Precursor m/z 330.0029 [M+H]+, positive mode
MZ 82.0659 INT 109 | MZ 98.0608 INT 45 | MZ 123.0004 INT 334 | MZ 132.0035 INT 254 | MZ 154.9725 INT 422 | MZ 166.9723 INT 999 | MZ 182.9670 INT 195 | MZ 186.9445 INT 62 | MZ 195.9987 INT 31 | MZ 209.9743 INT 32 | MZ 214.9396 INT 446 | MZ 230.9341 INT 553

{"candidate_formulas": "C9H13FNO5PS2 (-0.2 ppm), C13H12ClNO3S2 (+2.8 ppm), C10H4FN3O9 (+7.5 ppm); 86 CHNOPSFCl formulas within 10 ppm", "formula": "C13H12ClNO3S2", "smiles": "O=S(=O)(NC1C2COCC21)c1sc2ccccc2c1Cl", "name": "3-chloro-N-[(1R,5S,6R)-3-oxabicyclo[3.1.0]hexan-6-yl]-1-benzothiophene-2-sulfonamide", "instrument": "Bruker timsTOF Pro 2", "collision_energy": "stepped 20/40/60 eV", "ccs": "185.3"}
